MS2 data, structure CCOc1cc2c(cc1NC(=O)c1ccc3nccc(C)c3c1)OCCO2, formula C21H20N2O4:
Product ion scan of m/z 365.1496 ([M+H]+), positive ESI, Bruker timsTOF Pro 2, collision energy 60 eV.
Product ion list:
115.055[0.040] = C9H7+|142.065[0.171] = C10H8N+|143.074[1.000] = C10H9N+|166.050[0.032] = C8H8NO3+|170.060[0.046] = C11H8NO+|235.087[0.108]|251.082[0.032]
Ion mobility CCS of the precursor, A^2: 195.2
